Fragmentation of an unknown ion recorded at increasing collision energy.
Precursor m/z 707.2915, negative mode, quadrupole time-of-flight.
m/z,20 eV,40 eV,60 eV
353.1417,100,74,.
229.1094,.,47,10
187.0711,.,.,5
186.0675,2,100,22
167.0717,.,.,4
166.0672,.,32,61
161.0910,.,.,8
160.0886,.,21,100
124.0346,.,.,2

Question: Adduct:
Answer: [2M-H]-
Question: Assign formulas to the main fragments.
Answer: 353.1417 C19H18FN4O2-; 229.1094 C12H13N4O-; 186.0675 C10H8N3O-; 166.0672 C9H9FNO-
Question: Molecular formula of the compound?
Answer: C19H19FN4O2
Question: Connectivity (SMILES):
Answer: Cc1cccc2[nH]c(CNC(=O)N3CCOc4cc(F)ccc4C3)nc12
